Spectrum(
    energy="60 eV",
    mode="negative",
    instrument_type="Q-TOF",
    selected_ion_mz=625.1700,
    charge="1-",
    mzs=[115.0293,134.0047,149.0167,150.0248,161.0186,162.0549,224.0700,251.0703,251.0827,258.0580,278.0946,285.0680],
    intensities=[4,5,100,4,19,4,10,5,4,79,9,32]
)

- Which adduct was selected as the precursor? [2M-H]-
- Give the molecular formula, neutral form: C16H15N3O2S
- Assign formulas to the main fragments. 162.0549 C9H8NO2-, 161.0186 C8H5N2S-, 149.0167 C7H5N2S-
- What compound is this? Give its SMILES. c1(C(=O)N2CCc3c(sc(N)c3C#N)C2)ccc(C)c(O)c1
- Known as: 2-amino-6-(3-hydroxy-4-methylbenzoyl)-4H,5H,6H,7H-thieno[2,3-c]pyridine-3-carbonitrile
